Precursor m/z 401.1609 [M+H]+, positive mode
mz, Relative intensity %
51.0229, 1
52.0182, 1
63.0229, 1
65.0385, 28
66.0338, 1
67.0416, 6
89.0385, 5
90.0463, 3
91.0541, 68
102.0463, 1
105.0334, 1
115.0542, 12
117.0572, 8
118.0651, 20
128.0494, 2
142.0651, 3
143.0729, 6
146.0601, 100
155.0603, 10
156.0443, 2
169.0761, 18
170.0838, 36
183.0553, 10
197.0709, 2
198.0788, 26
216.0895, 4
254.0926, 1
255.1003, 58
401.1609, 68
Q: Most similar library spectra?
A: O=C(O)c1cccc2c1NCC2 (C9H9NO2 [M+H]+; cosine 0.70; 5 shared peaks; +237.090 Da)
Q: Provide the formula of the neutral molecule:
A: C23H20N4O3
Q: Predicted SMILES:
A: CN1C(=O)C(c2c(-c3ccccc3)[nH]c3c2c(=O)n(C)c(=O)n3C)c2ccccc21
Q: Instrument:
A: Orbitrap ID-X, MSn scans merged into one pseudo-MS2
Q: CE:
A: NCE 20/30/40/60 merged
